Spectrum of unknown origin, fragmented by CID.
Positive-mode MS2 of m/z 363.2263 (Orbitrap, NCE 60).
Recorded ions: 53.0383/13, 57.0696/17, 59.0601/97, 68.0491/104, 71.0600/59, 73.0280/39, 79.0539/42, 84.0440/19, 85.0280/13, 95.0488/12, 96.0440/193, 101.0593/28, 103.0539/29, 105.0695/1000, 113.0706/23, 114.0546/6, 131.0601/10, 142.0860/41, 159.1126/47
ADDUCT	[M+H]+
FORMULA	C20H30N2O4
NAME	(3R,4S)-4-((R)-1-phenyl-ethylamino)-pyrrolidine-1,3-dicarboxylic acid 1-tert-butyl ester 3-ethyl ester
SMILES	CCOC(=O)C1CN(C(=O)OC(C)(C)C)CC1NC(C)c1ccccc1
